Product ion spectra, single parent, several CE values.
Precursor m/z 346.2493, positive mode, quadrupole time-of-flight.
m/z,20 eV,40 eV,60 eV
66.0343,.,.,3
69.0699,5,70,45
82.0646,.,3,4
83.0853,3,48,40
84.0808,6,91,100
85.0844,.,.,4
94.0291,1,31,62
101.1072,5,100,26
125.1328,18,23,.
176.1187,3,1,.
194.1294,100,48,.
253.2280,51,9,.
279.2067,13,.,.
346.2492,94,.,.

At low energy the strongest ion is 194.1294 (C10H16N3O+), but at high energy 84.0808 (C5H10N+) outgrows it.
Adduct	[M+H]+
Fragments	279.2067 C16H27N2O2+; 253.2280 C15H29N2O+; 194.1294 C10H16N3O+; 125.1328 C9H17+; 101.1072 C5H13N2+; 94.0291 C5H4NO+; 84.0808 C5H10N+; 83.0853 C6H11+
Formula	C20H31N3O2
Name	N-{1-[(1r,4r)-4-(propan-2-yl)cyclohexanecarbonyl]piperidin-4-yl}-1H-pyrrole-2-carboxamide
Smiles	O=C(NC1CCN(C(=O)C2CCC(C(C)C)CC2)CC1)c1ccc[nH]1
